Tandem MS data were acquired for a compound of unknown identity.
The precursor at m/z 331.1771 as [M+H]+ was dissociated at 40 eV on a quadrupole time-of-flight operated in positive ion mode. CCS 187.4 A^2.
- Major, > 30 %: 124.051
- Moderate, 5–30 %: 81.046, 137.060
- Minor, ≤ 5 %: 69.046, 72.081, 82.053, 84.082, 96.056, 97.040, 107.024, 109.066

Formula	C17H22N4O3
Smiles	COc1ccc2c(c1)OC(C)(C)CN(C(=O)Nc1cnn(C)c1)C2
